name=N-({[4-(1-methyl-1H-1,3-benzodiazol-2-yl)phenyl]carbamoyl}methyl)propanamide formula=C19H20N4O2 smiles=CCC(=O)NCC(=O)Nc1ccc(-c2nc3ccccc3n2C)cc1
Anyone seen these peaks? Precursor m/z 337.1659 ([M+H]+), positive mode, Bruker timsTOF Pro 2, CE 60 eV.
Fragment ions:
250.098 / 33
236.119 / 94
235.075 / 11
234.103 / 9
225.114 / 29
224.119 / 100
223.110 / 21
221.095 / 23
209.095 / 77
208.097 / 35
207.091 / 35
206.084 / 10
196.099 / 15
195.092 / 23
182.084 / 8
169.076 / 10
167.074 / 10
106.065 / 27
79.054 / 7
77.039 / 8
Ion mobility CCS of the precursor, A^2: 189.0
